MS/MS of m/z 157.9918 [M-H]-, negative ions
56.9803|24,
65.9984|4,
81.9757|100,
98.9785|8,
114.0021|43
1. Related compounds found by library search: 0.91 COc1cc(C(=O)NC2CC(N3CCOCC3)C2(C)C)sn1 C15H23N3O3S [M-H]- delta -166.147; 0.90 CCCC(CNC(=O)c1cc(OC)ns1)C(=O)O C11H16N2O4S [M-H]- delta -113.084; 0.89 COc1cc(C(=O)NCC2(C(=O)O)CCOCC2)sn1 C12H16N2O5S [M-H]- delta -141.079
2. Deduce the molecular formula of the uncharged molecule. C5H5NO3S
3. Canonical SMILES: COc1cc(C(=O)O)sn1
4. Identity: 3-methoxy-1,2-thiazole-5-carboxylic acid
5. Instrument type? Orbitrap ID-X
6. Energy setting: NCE 20
